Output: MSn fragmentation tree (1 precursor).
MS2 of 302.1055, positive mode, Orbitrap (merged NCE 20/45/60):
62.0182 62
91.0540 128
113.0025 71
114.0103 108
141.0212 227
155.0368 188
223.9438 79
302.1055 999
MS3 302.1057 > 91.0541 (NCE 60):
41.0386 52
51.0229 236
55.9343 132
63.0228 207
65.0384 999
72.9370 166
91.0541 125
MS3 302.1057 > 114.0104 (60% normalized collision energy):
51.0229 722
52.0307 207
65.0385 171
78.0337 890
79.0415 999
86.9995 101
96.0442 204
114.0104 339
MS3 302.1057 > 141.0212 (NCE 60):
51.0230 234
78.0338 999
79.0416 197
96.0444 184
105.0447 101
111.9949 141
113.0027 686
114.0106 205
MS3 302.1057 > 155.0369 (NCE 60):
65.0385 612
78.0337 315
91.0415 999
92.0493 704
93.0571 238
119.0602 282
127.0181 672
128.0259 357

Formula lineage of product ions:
C16H17ClN3O+ -(C9H10ClN3O)-> C7H7+
C16H17ClN3O+ -(C11H12N2O)-> C5H5ClN+
C16H17ClN3O+ -(C10H11NO)-> C6H6ClN2+
C16H17ClN3O+ -(C9H9NO)-> C7H8ClN2+
1. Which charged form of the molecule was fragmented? [M+H]+
2. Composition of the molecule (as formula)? C16H16ClN3O
3. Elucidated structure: C1CN(Cc2ccccc2)C(=O)CN1c1ccncc1Cl
